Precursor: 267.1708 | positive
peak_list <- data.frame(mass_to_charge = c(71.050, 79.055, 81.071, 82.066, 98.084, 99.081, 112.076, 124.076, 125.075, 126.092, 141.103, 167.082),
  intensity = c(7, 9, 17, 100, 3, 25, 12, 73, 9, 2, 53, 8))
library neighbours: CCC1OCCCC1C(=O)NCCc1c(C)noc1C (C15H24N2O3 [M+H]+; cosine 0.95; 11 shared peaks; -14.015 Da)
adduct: [M+H]+
neutral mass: 266.1630
candidate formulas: C14H22N2O3 (+1.8 ppm), C12H27O4P (-4.4 ppm), C13H27ClO3 (-5.1 ppm); 12 CHNOPSFCl formulas within 10 ppm
formula: C14H22N2O3
fragments: 167.082 C8H11N2O2+, 141.103 C7H13N2O+, 124.076 C7H10NO+, 112.076 C6H10NO+, 99.081 C6H11O+, 82.066 C5H8N+, 81.071 C6H9+, 79.055 C6H7+
smiles: Cc1noc(C)c1CCNC(=O)C1CCCOC1C
instrument: Bruker timsTOF Pro 2
collision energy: 40 eV
ccs: 160.2
